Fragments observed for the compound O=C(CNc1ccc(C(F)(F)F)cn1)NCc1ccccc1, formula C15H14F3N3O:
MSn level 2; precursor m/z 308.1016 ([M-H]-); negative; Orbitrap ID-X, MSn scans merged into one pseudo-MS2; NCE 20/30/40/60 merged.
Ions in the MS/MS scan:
(308.1014,100) C15H13F3N3O- / (161.0331,69) C6H4F3N2- / (123.0366,42) C6H4FN2- / (201.0280,39) C8H4F3N2O- / (155.0425,29) C7H5F2N2- / (175.0486,29) C7H6F3N2- / (94.0099,24) / (68.9954,18) CF3- / (114.0160,16) / (134.0286,13) C7H3FN2- / (135.0364,13) C7H4FN2- / (146.0222,11) C6H3F3N- / (162.0171,11) / (76.0193,11) C5H2N- / (114.0224,7) C7H2N2- / (143.0423,6) C6H5F2N2- / (103.0303,6) C6H3N2- / (74.0036,5) C5N- / (173.0528,5) / (50.0035,4) C3N-
